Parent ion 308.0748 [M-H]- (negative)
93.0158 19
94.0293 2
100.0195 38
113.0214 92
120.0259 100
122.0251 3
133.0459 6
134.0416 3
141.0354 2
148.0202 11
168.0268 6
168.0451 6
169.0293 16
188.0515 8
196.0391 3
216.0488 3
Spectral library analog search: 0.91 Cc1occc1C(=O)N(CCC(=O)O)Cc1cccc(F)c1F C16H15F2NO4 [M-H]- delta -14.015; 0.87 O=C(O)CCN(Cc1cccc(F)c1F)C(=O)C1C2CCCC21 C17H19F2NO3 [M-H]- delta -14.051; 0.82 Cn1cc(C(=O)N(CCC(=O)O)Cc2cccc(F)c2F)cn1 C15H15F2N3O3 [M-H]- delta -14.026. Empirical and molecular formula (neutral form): C15H13F2NO4. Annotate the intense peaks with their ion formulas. 188.0515 C11H7FNO-, 168.0268 C8H4F2NO-, 148.0202 C8H3FNO-, 120.0259 C7H3FN-, 113.0214 C6H3F2-. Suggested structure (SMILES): O=C(c1ccoc1)N(CCC(=O)O)Cc1cccc(F)c1F. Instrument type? Bruker timsTOF Pro 2. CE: 40 eV. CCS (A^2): 169.0.
